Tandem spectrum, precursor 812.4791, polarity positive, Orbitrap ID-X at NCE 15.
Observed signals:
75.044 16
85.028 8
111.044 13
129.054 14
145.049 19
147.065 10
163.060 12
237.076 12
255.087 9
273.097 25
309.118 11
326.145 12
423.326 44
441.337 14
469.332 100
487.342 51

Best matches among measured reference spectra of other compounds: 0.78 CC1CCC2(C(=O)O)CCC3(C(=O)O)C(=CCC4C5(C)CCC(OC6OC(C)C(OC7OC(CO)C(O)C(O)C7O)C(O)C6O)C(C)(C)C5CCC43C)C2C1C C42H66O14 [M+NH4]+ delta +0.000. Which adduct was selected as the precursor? [M+NH4]+. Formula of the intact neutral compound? C42H66O14. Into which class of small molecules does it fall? Prenol lipids / Terpene glycosides. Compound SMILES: CC1CCC2(C(=O)O)CCC3(C(=O)O)C(=CCC4C5(C)CCC(OC6OC(C)C(O)C(OC7OC(CO)C(O)C(O)C7O)C6O)C(C)(C)C5CCC43C)C2C1C. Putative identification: Quinovic acid glycoside 2. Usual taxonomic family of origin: Rubiaceae.
